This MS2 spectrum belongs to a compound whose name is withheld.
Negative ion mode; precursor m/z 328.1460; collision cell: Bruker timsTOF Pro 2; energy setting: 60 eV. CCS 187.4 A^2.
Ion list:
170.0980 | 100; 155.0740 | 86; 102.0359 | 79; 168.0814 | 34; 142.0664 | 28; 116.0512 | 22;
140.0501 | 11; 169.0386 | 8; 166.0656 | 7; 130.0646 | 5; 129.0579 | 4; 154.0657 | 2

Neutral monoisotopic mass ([M-H]-): 328.1460 + 1.0073 = 329.1533 Da
Tolerance 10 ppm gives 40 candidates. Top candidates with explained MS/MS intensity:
C21H19N3O +1.4 ppm, 100%
C18H20FN3O2 -2.1 ppm, 100%
C14H16FN9 +6.1 ppm, 100%
Tied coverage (C21H19N3O / C14H16FN9). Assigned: C21H19N3O | +1.4 ppm | RDBE 14
Diagnostic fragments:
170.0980 C12H12N-, loss of C9H6N2O
168.0814 C12H10N-, loss of C9H8N2O
155.0740 C11H9N-, loss of C10H9N2O
142.0664 C10H8N-, loss of C11H10N2O
102.0359 C7H4N-, loss of C14H14N2O
What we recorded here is 3-[4-(1H-indol-2-yl)piperidine-1-carbonyl]benzonitrile, with formula C21H19N3O and SMILES N#Cc1cccc(C(=O)N2CCC(c3cc4ccccc4[nH]3)CC2)c1.
